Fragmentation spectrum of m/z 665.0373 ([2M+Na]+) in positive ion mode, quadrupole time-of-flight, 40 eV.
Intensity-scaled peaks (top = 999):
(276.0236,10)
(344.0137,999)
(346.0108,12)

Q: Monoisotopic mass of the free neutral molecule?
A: 321.0238
Q: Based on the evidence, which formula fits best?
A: C12H13ClFNO4S
